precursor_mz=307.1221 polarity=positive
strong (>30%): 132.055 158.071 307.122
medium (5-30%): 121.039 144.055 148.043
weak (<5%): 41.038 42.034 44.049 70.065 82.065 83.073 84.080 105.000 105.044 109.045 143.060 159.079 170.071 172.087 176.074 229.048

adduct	[M+H]+
candidate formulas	C14H18N4O2S (-0.7 ppm), C10H21ClF2N2O4 (-3.2 ppm), C7H21ClFN6O2P (+3.9 ppm), C11H19FN4O3S (-4.5 ppm); 22 CHNOPSFCl formulas within 5 ppm
formula	C14H18N4O2S
smiles	CN(CC1CN(c2cccc(C#N)n2)C1)S(=O)(=O)C1CC1
instrument	Orbitrap ID-X
collision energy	NCE 20/45/60 merged
